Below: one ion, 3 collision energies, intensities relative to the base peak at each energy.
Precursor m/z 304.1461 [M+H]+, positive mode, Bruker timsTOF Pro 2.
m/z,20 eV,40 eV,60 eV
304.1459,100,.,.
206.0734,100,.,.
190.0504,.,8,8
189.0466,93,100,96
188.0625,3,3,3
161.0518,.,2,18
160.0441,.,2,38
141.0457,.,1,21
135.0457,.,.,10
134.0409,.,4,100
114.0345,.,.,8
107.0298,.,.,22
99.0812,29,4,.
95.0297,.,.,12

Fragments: 206.0734 C10H9FN3O+; 189.0466 C10H6FN2O+; 161.0518 C9H6FN2+; 160.0441 C9H5FN2+; 99.0812 C6H11O+; 95.0297 C6H4F+
Formula: C16H18FN3O2
Smiles: CC1(NC(=O)c2ccn(-c3ccc(F)cc3)n2)CCCOC1
Name: 1-(4-fluorophenyl)-N-(3-methyloxan-3-yl)-1H-pyrazole-3-carboxamide
